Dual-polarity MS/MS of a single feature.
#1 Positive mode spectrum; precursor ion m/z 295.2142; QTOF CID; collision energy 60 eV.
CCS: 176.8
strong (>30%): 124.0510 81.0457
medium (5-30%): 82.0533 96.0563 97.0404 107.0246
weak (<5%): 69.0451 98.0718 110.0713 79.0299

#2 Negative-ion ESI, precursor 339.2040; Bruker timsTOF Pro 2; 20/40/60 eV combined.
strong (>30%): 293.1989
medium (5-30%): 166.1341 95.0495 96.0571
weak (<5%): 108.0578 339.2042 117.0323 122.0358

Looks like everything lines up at 294.2069 from 295.2142 as [M+H]+, 294.2058 from 339.2040 as [M+HCOO]- neutral.
1. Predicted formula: C15H26N4O2
2. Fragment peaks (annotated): from the [M+H]+ precursor, 124.0510 C5H6N3O+; 97.0404 C4H5N2O+; 96.0563 C4H6N3+; 82.0533 C4H6N2+; 81.0457 C4H5N2+
3. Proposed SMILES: Cc1c(NC(=O)NC2(C)CCOC2)cnn1CCC(C)C
